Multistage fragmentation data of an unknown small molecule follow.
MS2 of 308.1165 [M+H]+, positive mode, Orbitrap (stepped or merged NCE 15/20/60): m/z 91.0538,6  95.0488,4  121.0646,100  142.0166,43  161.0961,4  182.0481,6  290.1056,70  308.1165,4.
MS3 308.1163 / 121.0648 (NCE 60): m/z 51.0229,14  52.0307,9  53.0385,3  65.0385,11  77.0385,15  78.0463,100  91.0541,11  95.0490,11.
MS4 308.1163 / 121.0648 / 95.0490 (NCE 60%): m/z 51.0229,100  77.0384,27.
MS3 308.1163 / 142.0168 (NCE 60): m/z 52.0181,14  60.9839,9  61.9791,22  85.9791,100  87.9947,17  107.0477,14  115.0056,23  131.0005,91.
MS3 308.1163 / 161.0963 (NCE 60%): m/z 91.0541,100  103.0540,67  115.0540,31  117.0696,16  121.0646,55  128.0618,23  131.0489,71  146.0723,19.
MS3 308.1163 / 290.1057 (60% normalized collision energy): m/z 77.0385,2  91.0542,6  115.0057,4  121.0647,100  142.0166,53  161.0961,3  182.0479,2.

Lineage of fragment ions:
C15H19ClN3O2+, minus C7H10ClN3O gives C8H9O+, minus C2H2 gives C6H7O+
C15H19ClN3O2+, minus C10H14O2 gives C5H5ClN3+
C15H19ClN3O2+, minus C4H6ClN3O gives C11H13O+
C15H19ClN3O2+, minus H2O gives C15H17ClN3O+
{"formula": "C15H18ClN3O2", "smiles": "n1cc(Cl)cnc1NCC(C)(O)Cc1ccc(OC)cc1"}
